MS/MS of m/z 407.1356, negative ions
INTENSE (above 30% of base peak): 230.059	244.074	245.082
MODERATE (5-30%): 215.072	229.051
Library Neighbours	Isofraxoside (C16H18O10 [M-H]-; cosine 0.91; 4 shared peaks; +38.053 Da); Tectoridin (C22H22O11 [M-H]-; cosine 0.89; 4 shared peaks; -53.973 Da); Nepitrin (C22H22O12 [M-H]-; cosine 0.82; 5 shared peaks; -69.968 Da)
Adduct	[M-H]-
Candidate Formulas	C24H25ClN2S (+0.4 ppm), C16H26ClF5N2S (+0.8 ppm), C20H24O9 (+2.1 ppm), C14H25F4N2O5P (-2.1 ppm), C20H23F2N2O3P (+3.5 ppm); 84 CHNOPSFCl formulas within 5 ppm
Formula	C20H24O9
Precursor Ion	C20H23O9-
Class	Organooxygen compounds
Groups	ketone, phenol, alcohol, methoxy, glycoside, benzene ring
Smiles	COc1cc(OC2OC(CO)C(O)C(O)C2O)cc2cc(C)c(C(C)=O)c(O)c12
Name	Tinnevellin glucoside
Reported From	Senna alexandrina
Instrument	Orbitrap ID-X
Collision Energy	45% (normalized)
